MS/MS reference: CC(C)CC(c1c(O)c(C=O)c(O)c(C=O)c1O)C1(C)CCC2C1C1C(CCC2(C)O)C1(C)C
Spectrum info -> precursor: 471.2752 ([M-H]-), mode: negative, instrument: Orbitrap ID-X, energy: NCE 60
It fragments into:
165.019,4 C8H5O4-; 193.014,4 C9H5O5-; 205.014,12 C10H5O5-; 207.029,100 C10H7O5-
